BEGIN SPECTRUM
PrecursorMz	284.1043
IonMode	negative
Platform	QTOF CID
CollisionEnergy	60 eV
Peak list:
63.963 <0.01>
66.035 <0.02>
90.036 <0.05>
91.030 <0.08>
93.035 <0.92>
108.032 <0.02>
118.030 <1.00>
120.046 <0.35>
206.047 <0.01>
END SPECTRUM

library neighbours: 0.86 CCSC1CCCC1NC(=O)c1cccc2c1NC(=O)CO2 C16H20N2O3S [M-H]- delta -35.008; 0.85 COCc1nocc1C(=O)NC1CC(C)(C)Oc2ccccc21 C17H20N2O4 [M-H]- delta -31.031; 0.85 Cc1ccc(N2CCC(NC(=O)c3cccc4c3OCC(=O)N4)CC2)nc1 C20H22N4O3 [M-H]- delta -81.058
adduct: [M-H]-
neutral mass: 285.1113
candidate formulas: C15H15N3O3 (+0.8 ppm), C10H24ClN3S2 (+5.5 ppm), C8H20N3O6P (+9.1 ppm); 29 CHNOPSFCl formulas within 10 ppm
formula: C15H15N3O3
fragments: 120.046 C7H6NO-; 118.030 C7H4NO-; 93.035 C6H5O-; 91.030 C5H3N2-; 90.036 C6H4N-
smiles: C1CC(NC(=O)c2c[nH]c(C(N)=O)c2)c2ccccc2O1
